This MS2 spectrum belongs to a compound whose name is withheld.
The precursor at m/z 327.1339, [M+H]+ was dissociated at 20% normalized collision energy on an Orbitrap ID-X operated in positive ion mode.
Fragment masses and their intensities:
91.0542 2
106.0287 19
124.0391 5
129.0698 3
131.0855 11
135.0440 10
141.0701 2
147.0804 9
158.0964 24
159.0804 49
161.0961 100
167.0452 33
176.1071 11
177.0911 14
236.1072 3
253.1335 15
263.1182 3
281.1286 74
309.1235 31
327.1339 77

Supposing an [M+H]+ ion, M works out to 327.1339 - 1.0073 = 326.1266 Da.
26 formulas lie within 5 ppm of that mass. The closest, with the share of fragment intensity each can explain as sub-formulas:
C18H18N2O4 -0.1 ppm, 100%
C9H20FN6O4P -0.4 ppm, 85%
C10H20ClFN6O3 -1.0 ppm, 78%
C11H18N8O2S -2.2 ppm, 87%
C13H19ClN6O2 +2.5 ppm, 74%
No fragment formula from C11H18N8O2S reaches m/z 253.1335, yet C18H18N2O4 explains it as C16H17N2O+.
C18H18N2O4 accounts for the largest share of fragment intensity and is selected (-0.1 ppm, RDBE 11).
Consistent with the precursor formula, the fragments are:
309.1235 C18H17N2O3+, loss of water (H2O)
281.1286 C17H17N2O2+, loss of formic acid (or H2O + CO) (CH2O2)
167.0452 C7H7N2O3+, loss of C11H12O
161.0961 C11H13O+, loss of C7H6N2O3
159.0804 C11H11O+, loss of C7H8N2O3
158.0964 C11H12N+, loss of C7H7NO4
106.0287 C6H4NO+, loss of C12H15NO3
ID: c1cc(OC)ccc1C(NC(=O)c1cc(C(=O)O)ccn1)C1CC1  FORMULA: C18H18N2O4
